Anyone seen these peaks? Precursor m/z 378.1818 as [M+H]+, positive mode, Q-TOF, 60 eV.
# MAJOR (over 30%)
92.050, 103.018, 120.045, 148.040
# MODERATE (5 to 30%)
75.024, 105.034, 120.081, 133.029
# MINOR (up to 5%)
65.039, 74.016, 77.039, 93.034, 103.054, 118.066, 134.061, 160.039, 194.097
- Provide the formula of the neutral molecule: C22H23N3O3
- Putative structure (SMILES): NC(=O)c1cccc(C(=O)N2CCC(C(=O)N3CCc4ccccc43)CC2)c1
